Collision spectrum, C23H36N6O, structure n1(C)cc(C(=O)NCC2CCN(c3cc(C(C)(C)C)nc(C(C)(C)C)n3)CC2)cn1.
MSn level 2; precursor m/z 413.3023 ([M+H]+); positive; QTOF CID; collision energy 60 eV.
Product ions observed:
109.040/100 = C5H5N2O+
204.150/2 = C12H18N3+
205.160/3
206.167/4 = C12H20N3+
218.166/4 = C13H20N3+
220.181/6 = C13H22N3+
221.188/3
232.181/2 = C14H22N3+
246.197/3 = C15H24N3+
258.197/3 = C16H24N3+
260.212/4 = C16H26N3+
272.212/4 = C17H26N3+
274.227/2 = C17H28N3+
288.244/4 = C18H30N3+
289.241/2 = C17H29N4+
383.256/17 = C21H31N6O+
397.271/59 = C22H33N6O+
413.303/8 = C23H37N6O+
